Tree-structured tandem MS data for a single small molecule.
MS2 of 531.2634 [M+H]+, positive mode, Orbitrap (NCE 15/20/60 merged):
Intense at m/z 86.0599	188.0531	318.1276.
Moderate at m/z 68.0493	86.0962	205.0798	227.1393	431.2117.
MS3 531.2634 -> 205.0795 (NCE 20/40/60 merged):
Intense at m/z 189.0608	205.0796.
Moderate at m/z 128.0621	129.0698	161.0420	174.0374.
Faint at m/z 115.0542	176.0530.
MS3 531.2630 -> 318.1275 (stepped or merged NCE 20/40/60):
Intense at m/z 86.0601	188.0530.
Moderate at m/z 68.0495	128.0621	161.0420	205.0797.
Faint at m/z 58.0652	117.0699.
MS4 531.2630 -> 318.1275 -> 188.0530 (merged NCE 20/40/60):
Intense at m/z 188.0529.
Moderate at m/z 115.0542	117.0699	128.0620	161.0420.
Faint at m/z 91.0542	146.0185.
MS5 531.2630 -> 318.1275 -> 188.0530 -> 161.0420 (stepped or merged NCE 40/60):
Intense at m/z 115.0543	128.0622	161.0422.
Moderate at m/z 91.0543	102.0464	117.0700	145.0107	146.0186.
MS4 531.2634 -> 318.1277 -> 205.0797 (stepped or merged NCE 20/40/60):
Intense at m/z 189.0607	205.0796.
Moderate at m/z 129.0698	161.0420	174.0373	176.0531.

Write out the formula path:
C27H39N4O5S+ -(C16H26N2O5)-> C11H13N2S+
1. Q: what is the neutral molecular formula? C27H38N4O5S
2. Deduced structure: Cc1ncsc1-c1ccc(CNC(=O)C2CC(O)CN2C(=O)C(NC(=O)OC(C)(C)C)C(C)(C)C)cc1
3. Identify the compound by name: (S,R,S)-AHPC-Boc
